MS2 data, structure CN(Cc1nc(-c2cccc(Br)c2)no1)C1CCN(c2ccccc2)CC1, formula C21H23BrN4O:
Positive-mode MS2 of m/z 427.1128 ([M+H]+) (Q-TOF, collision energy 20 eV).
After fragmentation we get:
tall (over 30%): 160.1125 / 427.1137. medium (5 to 30%): 132.0812 / 158.0971 / 203.1547. short (up to 5%): 84.0814.
